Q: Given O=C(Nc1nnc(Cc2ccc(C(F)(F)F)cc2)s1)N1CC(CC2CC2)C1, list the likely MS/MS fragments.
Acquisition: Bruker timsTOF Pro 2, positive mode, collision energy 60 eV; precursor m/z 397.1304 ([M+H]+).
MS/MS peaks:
(67.0543; 31)
(69.0084; 10)
(77.0388; 14)
(83.9901; 12)
(85.9696; 34)
(91.0543; 11)
(93.0703; 13)
(95.0861; 15)
(139.9918; 47)
(159.0424; 100)
(266.0202; 12)
(286.0254; 35)
